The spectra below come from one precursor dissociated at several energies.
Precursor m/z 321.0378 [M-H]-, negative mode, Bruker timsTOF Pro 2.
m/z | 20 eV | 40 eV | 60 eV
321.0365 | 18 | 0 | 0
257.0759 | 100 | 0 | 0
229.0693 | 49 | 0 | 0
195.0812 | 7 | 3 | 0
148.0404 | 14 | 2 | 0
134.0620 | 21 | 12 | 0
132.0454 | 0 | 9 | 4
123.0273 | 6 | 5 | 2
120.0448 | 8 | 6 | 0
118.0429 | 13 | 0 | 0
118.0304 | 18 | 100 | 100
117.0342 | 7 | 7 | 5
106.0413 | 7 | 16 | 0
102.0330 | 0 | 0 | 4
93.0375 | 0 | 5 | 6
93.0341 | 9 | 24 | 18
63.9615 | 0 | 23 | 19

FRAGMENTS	134.0620 C8H8NO-; 118.0304 C7H4NO-; 63.9615 O2S-
FORMULA	C14H14N2O3S2
SMILES	Cc1ccc(CNS(=O)(=O)Cc2noc3ccccc23)s1
